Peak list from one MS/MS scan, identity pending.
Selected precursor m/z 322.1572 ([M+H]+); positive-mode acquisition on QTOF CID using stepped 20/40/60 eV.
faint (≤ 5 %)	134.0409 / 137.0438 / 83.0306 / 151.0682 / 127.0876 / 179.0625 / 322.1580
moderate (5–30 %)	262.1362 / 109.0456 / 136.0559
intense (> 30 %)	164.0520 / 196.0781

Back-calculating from [M+H]+, 322.1572 - 1.0073 yields a neutral mass of 321.1499 Da.
Formula: C16H20FN3O3, +3.3 ppm, RDBE 8 (one of 35 candidates at 10 ppm).
Working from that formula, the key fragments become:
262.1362 C14H17FN3O+, loss of C2H4O2
196.0781 C10H11FNO2+, loss of C6H10N2O
164.0520 C9H7FNO+, loss of C7H14N2O2
136.0559 C8H7FN+, loss of C8H14N2O3
134.0409 C8H5FN+, loss of C8H16N2O3
109.0456 C7H6F+, loss of C9H15N3O3; fluorobenzyl
Proposed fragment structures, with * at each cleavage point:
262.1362 *c1cc(F)c(C)c(NCc2nnc(C(C)(C)C)o2)c1
196.0781 *CNc1cc(C(=O)OC)cc(F)c1C
164.0520 *CNc1cc(C(*)=O)cc(F)c1C
136.0559 *CNc1cc(*)cc(F)c1C
Formula C16H20FN3O3 - structure COC(=O)c1cc(F)c(C)c(NCc2nnc(C(C)(C)C)o2)c1.
